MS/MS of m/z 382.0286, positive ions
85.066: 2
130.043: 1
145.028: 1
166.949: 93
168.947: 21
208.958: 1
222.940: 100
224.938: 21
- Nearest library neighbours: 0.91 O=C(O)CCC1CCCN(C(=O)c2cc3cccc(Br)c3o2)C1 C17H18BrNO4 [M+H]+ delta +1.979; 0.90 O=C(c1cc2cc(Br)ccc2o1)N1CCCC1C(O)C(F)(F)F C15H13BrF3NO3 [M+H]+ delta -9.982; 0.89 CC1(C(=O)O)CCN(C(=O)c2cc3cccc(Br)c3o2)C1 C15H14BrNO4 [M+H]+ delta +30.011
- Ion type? [M+H]+
- Assigned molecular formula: C16H16BrNO5
- What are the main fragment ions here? 222.940 C9H4BrO2+, 166.949 C7H4Br+
- Write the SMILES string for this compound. O=C(O)CN(C(=O)c1cc2cc(Br)ccc2o1)C1CCOCC1
- Instrument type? Bruker timsTOF Pro 2
- Energy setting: 60 eV
- Collision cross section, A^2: 179.6
